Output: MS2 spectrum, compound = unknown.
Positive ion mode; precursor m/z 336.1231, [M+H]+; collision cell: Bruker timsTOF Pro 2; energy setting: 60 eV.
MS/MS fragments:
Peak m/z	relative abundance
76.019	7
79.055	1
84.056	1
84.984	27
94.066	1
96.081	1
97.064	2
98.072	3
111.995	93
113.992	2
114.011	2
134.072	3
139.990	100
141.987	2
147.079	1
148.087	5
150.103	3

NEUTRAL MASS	335.1149
PRECURSOR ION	C15H19ClN5O2+
FRAGMENTS	139.990 C6H3ClNO+; 111.995 C5H3ClN+; 76.019 C5H2N+
FORMULA	C15H18ClN5O2
RDBE	9
GROUPS	amide, alcohol, pyridine, piperidine, aryl chloride
SMILES	C1(O)(Cc2nncn2C)CCCN(C(=O)c2ccncc2Cl)C1
